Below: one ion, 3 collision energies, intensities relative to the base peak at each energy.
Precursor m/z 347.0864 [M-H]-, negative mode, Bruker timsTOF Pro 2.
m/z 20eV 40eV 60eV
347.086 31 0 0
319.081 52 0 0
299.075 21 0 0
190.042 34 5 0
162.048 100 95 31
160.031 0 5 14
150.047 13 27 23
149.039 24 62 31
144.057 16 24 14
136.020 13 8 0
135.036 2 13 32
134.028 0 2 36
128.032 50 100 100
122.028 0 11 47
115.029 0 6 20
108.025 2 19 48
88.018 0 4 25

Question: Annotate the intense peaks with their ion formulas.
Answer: 135.036 C7H4FN2-, 128.032 C6H4F2N-, 108.025 C6H3FN-, 88.018 C6H2N-
Question: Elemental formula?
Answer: C15H11F3N6O
Question: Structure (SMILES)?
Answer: O=C(CNc1cc(-n2cnnn2)ccc1F)Nc1cc(F)ccc1F
Question: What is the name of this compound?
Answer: N-(2,5-difluorophenyl)-2-{[2-fluoro-5-(1H-1,2,3,4-tetrazol-1-yl)phenyl]amino}acetamide
